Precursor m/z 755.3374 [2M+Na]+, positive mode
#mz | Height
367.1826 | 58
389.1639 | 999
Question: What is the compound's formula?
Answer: C22H23FN2O2
Question: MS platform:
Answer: Bruker timsTOF Pro 2
Question: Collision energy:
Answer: stepped 20/40/60 eV
Question: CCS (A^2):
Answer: 264.6
